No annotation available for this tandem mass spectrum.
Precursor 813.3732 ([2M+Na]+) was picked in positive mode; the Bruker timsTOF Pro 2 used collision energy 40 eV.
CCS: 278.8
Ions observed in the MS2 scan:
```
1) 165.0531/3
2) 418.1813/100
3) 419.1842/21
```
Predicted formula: C21H27F2NO4. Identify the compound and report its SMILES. CC(C)(CC(=O)O)CC(=O)N1C2CCC1CC(O)(Cc1ccc(F)cc1F)C2. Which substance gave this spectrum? 5-{3-[(2,4-difluorophenyl)methyl]-3-hydroxy-8-azabicyclo[3.2.1]octan-8-yl}-3,3-dimethyl-5-oxopentanoic acid.
